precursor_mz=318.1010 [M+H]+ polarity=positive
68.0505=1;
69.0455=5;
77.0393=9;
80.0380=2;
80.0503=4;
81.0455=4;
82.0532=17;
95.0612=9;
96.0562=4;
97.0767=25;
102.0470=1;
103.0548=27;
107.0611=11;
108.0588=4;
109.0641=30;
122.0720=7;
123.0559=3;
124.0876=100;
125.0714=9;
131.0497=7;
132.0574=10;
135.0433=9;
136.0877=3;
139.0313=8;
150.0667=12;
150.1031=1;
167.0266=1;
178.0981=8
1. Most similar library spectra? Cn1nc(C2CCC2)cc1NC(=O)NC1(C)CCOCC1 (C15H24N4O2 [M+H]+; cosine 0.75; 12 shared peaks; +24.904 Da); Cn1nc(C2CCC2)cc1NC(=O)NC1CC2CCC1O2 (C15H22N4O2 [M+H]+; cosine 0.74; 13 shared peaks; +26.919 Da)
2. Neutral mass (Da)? 317.0931
3. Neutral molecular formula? C16H16ClN3O2
4. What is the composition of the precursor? C16H17ClN3O2+
5. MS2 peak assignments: 150.0667 C7H8N3O+; 124.0876 C6H10N3+; 103.0548 C8H7+
6. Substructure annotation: amide, benzene ring, pyrimidine, aryl chloride
7. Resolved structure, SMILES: c12ccc(Cl)cc1CC(C(=O)Nc1cnc(CC)nc1)CO2
8. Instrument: Bruker timsTOF Pro 2
9. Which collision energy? 60 eV
10. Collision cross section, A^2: 178.7
